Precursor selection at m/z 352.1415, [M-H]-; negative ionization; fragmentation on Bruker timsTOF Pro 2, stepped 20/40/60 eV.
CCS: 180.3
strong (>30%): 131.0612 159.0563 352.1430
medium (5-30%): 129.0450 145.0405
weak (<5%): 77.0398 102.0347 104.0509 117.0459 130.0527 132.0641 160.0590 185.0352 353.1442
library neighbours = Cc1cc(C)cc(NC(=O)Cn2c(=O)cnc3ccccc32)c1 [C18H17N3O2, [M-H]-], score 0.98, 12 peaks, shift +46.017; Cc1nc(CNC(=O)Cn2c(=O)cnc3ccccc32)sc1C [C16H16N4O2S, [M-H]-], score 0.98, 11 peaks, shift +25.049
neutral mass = 353.1488
formula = C18H19N5O3
rdbe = 12
groups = amide; benzene ring; pyrazole
smiles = Cn1nccc1C1OCCC1NC(=O)Cn1c(=O)cnc2ccccc21
name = N-[(2S,3S)-2-(1-methyl-1H-pyrazol-5-yl)oxolan-3-yl]-2-(2-oxo-1,2-dihydroquinoxalin-1-yl)acetamide
